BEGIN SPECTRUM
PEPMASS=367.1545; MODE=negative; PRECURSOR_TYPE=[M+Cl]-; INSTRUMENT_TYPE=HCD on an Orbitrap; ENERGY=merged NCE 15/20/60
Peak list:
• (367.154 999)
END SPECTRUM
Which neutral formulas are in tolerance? C17H24N4O3 (+0.8 ppm), C12H25ClN8O (+3.4 ppm), C11H25N8O2P (+3.9 ppm); 15 CHNOPSFCl formulas within 5 ppm. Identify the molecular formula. C17H24N4O3.
